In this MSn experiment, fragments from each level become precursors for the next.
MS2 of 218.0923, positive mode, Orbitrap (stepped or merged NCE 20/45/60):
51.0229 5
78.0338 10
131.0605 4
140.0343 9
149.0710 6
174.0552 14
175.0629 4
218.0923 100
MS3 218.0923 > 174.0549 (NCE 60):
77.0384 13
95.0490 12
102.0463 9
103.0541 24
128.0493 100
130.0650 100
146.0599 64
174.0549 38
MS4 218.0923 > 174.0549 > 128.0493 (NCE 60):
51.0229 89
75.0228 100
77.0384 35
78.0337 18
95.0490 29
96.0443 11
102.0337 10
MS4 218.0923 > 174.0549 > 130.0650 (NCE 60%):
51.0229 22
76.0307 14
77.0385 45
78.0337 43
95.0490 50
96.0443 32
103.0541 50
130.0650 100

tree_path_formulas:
C11H12N3O2+ -(CH4N2)-> C10H8NO2+ -(CH2O2)-> C9H6N+
C11H12N3O2+ -(CH4N2)-> C10H8NO2+ -(CO2)-> C9H8N+
Adduct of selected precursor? [M+H]+. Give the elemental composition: C11H11N3O2. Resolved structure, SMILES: Cc1cc(C)n(-c2ccc(C(=O)O)cn2)n1.
